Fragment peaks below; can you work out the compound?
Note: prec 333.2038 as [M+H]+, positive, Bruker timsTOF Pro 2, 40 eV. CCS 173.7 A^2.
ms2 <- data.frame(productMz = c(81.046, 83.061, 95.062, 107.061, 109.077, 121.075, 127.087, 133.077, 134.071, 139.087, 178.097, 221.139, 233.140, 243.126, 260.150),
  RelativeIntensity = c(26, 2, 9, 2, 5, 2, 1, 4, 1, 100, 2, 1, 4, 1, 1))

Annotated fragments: 233.140 C12H17N4O+, 139.087 C7H11N2O+, 133.077 C8H9N2+, 109.077 C6H9N2+, 95.062 C5H7N2+, 81.046 C4H5N2+
Give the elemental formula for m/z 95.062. C5H7N2+
Loss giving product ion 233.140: C4H8N2O
Candidate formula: C16H24N6O2
Translate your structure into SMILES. COCCn1cc(CNC2CC(=O)N(C)C2c2ccnn2C)cn1
